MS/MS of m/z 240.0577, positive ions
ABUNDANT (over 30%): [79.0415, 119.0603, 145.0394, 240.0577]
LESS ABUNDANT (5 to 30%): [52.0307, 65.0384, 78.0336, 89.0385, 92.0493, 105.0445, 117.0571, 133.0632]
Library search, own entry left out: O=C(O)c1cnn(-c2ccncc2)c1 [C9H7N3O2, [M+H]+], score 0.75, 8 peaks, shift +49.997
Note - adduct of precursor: [M+H]+
Determine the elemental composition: C10H7F2N3O2
The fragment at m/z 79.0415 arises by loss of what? C5H3F2N2O2
SMILES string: O=C(O)c1cnn(-c2ccncc2)c1C(F)F
MS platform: Orbitrap ID-X, MSn scans merged into one pseudo-MS2
Collision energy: stepped or merged NCE 20/40/45/60
